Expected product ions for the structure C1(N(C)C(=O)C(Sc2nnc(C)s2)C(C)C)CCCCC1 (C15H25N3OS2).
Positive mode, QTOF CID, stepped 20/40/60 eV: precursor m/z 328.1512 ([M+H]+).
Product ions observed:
minor (below 5%): 132.990 [C3H5N2S2+] / 328.152 [C15H26N3OS2+]. intermediate (5-30%): 83.086 [C6H11+] / 140.108 [C8H14NO+]. dominant (above 30% of base peak): 187.037 [C7H11N2S2+] / 215.032 [C8H11N2OS2+].
Ion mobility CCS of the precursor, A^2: 177.7
